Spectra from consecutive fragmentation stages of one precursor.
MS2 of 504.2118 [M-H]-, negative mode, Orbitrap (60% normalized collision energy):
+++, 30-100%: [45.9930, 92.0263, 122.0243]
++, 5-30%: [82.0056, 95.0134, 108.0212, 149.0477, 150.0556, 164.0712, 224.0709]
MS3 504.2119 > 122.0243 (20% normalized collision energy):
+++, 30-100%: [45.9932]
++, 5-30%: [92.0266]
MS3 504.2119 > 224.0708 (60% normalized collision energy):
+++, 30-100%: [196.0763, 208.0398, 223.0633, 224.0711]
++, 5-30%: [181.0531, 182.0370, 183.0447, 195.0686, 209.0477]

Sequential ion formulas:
C28H30N3O6- -(C22H26N2O4)-> C6H4NO2-
C28H30N3O6- -(C14H20N2O4)-> C14H10NO2-
Formula:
C28H31N3O6
Name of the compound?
Benidipine
Putative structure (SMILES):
COC(=O)C1=C(C)NC(C)=C(C(=O)OC2CCCN(Cc3ccccc3)C2)C1c1cccc([N+](=O)[O-])c1
